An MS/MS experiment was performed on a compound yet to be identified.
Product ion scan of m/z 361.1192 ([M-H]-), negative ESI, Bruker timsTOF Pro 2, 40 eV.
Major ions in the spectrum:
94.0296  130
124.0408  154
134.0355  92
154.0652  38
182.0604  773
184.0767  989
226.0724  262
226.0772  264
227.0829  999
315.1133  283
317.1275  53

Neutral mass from [M-H]-: 361.1192 + 1.0073 = 362.1265 Da.
10 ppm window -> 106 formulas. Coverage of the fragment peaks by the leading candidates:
C21H18N2O4 -0.5 ppm, 100%
C16H19ClN6O2 +1.9 ppm, 100%
C15H19N6O3P +2.4 ppm, 100%
C14H18N8O2S -2.4 ppm, 100%
C14H15FN8O3 +3.8 ppm, 100%
Equal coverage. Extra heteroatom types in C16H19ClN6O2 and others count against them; C21H18N2O4 stands (-0.5 ppm, RDBE 14).
Working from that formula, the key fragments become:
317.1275 C20H17N2O2-, loss of carbon dioxide (CO2)
315.1133 C20H15N2O2-, loss of formic acid (or H2O + CO) (CH2O2)
227.0829 C13H11N2O2-, loss of C8H6O2
226.0724 C13H10N2O2-, loss of C8H7O2
184.0767 C12H10NO-, loss of C9H7NO3
182.0604 C12H8NO-, loss of C9H9NO3
134.0355 C8H6O2-, loss of C13H11N2O2
124.0408 C6H6NO2-, loss of C15H11NO2
94.0296 C5H4NO-, loss of C16H13NO3
Possible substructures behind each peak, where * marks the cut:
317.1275 *c1cccc(CNC(=O)c2cccn(Cc3ccccc3)c2=O)c1
315.1133 *c1cccc(CNC(=O)c2cccn(Cc3ccccc3)c2=O)c1
227.0829 *NC(=O)c1cccn(Cc2ccccc2)c1=O
226.0724 *NC(=O)c1cccn(Cc2ccccc2)c1=O
Record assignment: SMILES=c1ccccc1Cn1cccc(C(=O)NCc2cccc(C(=O)O)c2)c1=O; formula=C21H18N2O4
